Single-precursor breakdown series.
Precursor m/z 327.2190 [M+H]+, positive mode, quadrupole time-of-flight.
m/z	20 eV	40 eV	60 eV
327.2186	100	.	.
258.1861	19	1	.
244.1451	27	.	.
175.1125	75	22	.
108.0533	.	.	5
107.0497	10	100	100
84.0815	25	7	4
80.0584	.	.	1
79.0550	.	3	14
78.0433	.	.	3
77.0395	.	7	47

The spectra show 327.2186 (C19H27N4O+) as the strongest signal at low energy, with 107.0497 (C7H7O+) taking its place at high energy.
1. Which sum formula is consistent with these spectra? C19H26N4O
2. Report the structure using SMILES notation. c1cc(CN2CCCC(n3cncn3)C2)cc(OC2CCCC2)c1
3. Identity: 1-{[3-(cyclopentyloxy)phenyl]methyl}-3-(1H-1,2,4-triazol-1-yl)piperidine
